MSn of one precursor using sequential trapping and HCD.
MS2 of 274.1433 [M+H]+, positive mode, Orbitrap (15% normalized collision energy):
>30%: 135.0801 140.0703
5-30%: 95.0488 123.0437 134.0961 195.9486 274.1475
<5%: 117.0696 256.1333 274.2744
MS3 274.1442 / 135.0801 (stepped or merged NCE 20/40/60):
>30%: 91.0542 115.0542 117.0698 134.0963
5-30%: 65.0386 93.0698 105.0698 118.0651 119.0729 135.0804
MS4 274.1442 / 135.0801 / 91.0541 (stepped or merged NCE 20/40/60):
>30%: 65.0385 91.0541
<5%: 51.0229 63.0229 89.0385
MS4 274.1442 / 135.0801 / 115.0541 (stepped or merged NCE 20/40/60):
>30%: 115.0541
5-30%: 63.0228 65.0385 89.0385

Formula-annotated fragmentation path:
C16H20NO3+, minus C7H9NO2 gives C9H11O+, minus C2H4O gives C7H7+
C16H20NO3+, minus C7H9NO2 gives C9H11O+, minus H4O gives C9H7+
{"formula": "C16H19NO3", "smiles": "Cc1ccc(CC(=O)NC(CO)c2ccccc2C)o1"}
